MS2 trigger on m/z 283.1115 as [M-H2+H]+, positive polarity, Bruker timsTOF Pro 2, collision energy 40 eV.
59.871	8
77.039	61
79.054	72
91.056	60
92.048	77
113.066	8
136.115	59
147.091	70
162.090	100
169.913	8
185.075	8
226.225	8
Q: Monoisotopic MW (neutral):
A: 284.1195
Q: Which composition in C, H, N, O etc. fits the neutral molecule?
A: C13H20N2O3S
Q: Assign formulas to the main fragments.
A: 185.075 C8H13N2OS+, 162.090 C10H12NO+, 147.091 C9H11N2+, 92.048 C6H6N+, 91.056 C7H7+, 79.054 C6H7+, 77.039 C6H5+
Q: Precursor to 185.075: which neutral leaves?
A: C5H6O2
Q: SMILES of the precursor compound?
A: c1(C)c(C(=O)NCCS(C)(=O)=O)cc(C)n1C1CC1
